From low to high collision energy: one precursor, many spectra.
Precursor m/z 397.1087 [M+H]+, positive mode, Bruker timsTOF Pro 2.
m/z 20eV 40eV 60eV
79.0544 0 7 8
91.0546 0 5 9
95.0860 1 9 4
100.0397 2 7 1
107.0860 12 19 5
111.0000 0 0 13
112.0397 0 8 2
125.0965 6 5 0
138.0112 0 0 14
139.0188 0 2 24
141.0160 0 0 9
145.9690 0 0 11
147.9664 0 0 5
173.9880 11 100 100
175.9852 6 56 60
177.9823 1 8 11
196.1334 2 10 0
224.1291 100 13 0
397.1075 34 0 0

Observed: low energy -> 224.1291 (C12H18NO3+) base peak; high energy -> 173.9880 (C7H6Cl2N+) base peak.
Provide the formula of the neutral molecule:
C19H22Cl2N2O3
Elucidated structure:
O=C(C1CC(=O)N(c2cc(Cl)cc(Cl)c2)C1)N1CC(C2CCOCC2)C1
